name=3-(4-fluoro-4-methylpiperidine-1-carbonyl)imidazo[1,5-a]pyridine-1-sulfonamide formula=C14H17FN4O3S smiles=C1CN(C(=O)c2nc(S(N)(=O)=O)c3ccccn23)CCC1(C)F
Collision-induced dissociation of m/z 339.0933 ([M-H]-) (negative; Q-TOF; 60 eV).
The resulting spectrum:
s over 30%: 117.0459,77.9665
m 5 to 30%: 146.0355,103.0310,78.9738
w up to 5%: 196.0183,121.0404,118.0298,92.0509,79.9814,63.9626
